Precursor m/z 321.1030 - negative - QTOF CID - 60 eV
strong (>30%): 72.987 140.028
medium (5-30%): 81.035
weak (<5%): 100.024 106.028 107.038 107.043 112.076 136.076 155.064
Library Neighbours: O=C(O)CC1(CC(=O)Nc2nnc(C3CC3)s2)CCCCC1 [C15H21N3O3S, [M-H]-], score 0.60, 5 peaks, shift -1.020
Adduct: [M-H]-
Neutral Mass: 322.1100
Formula: C14H18N4O3S
Smiles: COCC(NC(=O)Nc1nnc(C2CC2)s1)c1ccc(C)o1
